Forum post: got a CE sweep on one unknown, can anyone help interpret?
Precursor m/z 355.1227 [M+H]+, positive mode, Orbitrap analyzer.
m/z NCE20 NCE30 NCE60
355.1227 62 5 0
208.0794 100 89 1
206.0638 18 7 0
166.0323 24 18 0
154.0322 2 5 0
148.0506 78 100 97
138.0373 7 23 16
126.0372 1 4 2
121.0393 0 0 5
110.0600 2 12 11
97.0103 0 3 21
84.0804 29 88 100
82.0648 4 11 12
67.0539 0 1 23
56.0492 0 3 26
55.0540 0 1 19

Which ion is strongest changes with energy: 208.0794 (C11H14NOS+) at the low end, 84.0804 (C5H10N+) at the high end.
fragments: 208.0794 C11H14NOS+, 206.0638 C11H12NOS+, 166.0323 C8H8NOS+, 148.0506 C7H6N3O+, 138.0373 C7H8NS+, 110.0600 C6H8NO+, 97.0103 C5H5S+, 84.0804 C5H10N+
formula: C18H18N4O2S
smiles: C1CN(C(=O)Cc2cccs2)CCC1n1cnc2ncccc2c1=O
